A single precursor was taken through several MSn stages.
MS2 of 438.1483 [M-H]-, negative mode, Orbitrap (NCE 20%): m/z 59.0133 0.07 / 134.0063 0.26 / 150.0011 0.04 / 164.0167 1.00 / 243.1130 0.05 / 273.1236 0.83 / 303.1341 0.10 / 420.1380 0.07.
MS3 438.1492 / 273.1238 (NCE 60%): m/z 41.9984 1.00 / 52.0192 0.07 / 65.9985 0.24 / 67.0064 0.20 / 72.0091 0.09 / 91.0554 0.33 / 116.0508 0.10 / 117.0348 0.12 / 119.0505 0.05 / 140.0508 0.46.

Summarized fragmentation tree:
C23H24N3O4S-, minus C8H7NOS gives C15H17N2O3-
Q: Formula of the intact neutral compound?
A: C23H25N3O4S
Q: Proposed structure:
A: O=C(NC(Cc1ccccc1)C(=O)N1CCCC1)C(O)C(O)c1nc2ccccc2s1
